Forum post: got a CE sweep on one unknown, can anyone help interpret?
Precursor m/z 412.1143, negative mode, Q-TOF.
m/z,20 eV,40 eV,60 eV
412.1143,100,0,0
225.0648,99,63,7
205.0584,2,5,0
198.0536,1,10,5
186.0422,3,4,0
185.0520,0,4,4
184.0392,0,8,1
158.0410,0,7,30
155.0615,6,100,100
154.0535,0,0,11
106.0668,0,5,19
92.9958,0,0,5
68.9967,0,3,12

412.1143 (C19H13F3N7O-) dominates at low energy and 155.0615 (C10H7N2-) at high energy.
Adduct	[M-H]-
Formula	C19H14F3N7O
Smiles	Cc1ccccc1-n1ncc(C(=O)Nc2ccc(-n3nccn3)nc2)c1C(F)(F)F
